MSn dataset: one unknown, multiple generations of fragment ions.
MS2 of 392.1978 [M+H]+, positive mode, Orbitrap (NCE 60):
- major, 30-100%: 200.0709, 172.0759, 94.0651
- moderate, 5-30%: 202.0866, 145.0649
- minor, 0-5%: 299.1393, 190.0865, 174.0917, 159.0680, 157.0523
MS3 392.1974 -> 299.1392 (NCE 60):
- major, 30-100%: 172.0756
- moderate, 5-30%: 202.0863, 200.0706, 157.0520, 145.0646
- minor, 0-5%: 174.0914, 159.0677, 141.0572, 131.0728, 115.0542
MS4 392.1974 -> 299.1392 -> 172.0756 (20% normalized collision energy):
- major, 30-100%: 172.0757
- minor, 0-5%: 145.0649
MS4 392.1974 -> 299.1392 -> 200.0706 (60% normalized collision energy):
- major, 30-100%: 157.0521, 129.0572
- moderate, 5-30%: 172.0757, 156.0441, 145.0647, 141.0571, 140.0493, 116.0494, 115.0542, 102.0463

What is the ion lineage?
C23H26N3O3+ -(C6H7N)-> C17H19N2O3+ -(C6H9NO2)-> C11H10NO+
C23H26N3O3+ -(C6H7N)-> C17H19N2O3+ -(C5H9NO)-> C12H10NO2+
Question: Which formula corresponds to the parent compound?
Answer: C23H25N3O3
Question: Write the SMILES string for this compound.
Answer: COc1ccc2cc(C(=O)N3CCC(O)(Cc4ccncc4)CC3)c(C)nc2c1
